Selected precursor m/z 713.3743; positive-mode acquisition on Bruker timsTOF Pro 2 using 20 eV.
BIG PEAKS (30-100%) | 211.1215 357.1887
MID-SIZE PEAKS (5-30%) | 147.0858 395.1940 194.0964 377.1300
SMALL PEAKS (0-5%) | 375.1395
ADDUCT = [2M+H]+
NEUTRAL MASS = 356.1848
FORMULA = C19H24N4O3
PRECURSOR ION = C38H49N8O6+
FRAGMENTS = 211.1215 C14H15N2+
SMILES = c1cc(OC)c2c(c1)C(NC(=O)N1CCC(c3nc(C)no3)CC1)CC2
